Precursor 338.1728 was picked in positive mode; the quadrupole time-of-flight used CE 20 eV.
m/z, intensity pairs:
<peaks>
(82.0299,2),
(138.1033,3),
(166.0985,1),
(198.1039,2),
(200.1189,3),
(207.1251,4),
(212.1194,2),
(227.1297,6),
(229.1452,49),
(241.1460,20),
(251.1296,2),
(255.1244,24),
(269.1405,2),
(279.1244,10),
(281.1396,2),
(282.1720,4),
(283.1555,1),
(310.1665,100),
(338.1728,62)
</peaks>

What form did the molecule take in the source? [M+H]+. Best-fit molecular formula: C17H19N7O. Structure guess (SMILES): [nH]1nc(-c2ccccc2)nc1C1CCCN(C(=O)c2cnnn2C)C1.
